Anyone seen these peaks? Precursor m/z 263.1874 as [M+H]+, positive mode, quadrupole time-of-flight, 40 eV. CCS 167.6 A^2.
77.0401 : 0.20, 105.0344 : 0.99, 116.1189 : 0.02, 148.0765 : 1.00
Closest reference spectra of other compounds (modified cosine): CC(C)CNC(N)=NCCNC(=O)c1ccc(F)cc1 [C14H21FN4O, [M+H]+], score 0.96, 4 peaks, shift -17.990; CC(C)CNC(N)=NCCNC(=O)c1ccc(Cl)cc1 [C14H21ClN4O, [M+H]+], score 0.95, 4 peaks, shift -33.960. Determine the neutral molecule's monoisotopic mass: 262.1794. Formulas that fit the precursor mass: C11H23FN4O2 (-1.5 ppm), C14H22N4O (+2.9 ppm), C12H27N2O2P (-3.4 ppm), C13H26O5 (+8.0 ppm); 8 CHNOPSFCl formulas within 10 ppm. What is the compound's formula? C14H22N4O. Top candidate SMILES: CCC(C)NC(N)=NCCNC(=O)c1ccccc1. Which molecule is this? N-[2-({amino[(butan-2-yl)amino]methylidene}amino)ethyl]benzamide.
